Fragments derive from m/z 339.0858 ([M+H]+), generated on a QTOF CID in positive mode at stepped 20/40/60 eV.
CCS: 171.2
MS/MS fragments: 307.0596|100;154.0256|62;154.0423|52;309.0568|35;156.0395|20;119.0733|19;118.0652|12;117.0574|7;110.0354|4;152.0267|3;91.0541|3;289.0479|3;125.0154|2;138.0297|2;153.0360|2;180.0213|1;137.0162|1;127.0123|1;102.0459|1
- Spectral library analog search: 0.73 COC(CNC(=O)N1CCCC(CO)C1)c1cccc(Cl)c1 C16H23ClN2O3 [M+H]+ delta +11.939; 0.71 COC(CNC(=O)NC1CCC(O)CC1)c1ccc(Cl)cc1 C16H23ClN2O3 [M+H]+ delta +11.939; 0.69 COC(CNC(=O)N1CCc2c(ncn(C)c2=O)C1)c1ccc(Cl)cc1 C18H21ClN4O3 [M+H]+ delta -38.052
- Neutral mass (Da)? 338.0782
- Elemental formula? C14H15ClN4O4
- What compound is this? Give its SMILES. COC(CNC(=O)c1n[nH]c(C)c1[N+](=O)[O-])c1cccc(Cl)c1
